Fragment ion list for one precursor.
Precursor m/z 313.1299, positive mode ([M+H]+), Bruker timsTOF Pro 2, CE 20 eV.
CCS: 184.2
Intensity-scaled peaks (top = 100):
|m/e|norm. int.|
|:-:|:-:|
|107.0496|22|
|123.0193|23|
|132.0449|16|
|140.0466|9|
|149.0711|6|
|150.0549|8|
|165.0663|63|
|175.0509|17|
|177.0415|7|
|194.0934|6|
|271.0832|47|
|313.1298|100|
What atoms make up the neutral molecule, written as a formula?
C16H16N4O3
Any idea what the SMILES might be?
CCCn1nc(-c2nc(COc3ccccc3)no2)ccc1=O
